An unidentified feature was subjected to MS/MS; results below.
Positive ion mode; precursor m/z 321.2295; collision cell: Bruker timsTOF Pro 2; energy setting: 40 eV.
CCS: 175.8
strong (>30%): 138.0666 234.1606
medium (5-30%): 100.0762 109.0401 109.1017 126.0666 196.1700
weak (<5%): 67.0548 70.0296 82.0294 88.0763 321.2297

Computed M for [M+H]+: 321.2295 - 1.0073 = 320.2222
Note: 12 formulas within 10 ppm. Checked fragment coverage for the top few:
C15H33N2O3P -2.0 ppm, 94%
C16H33ClN2O2 -2.6 ppm, 75%
C17H28N4O2 +3.1 ppm, 100%
C12H29ClN8 +5.8 ppm, 93%
Given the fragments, C17H28N4O2 is the most plausible formula (+3.1 ppm; RDBE 6).
Here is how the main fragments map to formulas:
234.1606 C13H20N3O+, loss of morpholine (C4H9NO)
196.1700 C12H22NO+, loss of C5H7N3O
138.0666 C6H8N3O+, loss of C11H21NO
126.0666 C5H8N3O+, loss of C12H21NO
109.1017 C8H13+, loss of C9H16N4O2
109.0401 C5H5N2O+, loss of C12H24N2O
100.0762 C5H10NO+, loss of C12H19N3O; methylene-morpholinium
Identity: 4-methoxy-N-({1-[(morpholin-4-yl)methyl]cyclohexyl}methyl)pyrimidin-2-amine, C17H28N4O2, structure COc1ccnc(NCC2(CN3CCOCC3)CCCCC2)n1.
